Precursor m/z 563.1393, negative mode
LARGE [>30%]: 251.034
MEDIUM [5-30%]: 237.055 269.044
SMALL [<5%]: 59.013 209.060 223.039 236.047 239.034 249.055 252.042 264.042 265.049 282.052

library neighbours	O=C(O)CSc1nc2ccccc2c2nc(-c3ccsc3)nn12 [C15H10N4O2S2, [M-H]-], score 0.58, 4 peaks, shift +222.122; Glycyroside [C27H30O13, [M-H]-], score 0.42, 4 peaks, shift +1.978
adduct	[M-H]-
candidate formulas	C37H22F2N2S (-1.1 ppm), C26H28O14 (-2.4 ppm), C25H27Cl2F5N4O (-2.9 ppm), C31H21FN4O6 (+3.7 ppm); 384 CHNOPSFCl formulas within 5 ppm
formula	C26H28O14
fragments	269.044 C15H9O5-; 251.034 C15H7O4-; 237.055 C15H9O3-
rdbe	13
np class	Polyketides; Polycyclic aromatic polyketides
smiles	O=C1c2ccccc2C(=O)c2c1cc(OC1OC(COC3OCC(O)C(O)C3O)C(O)C(O)C1O)c(CO)c2O
name	Lucidin-3-O-primveroside
reported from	Rubia tinctorum, Rubia yunnanensis, among others
instrument	Orbitrap ID-X
collision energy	NCE 60
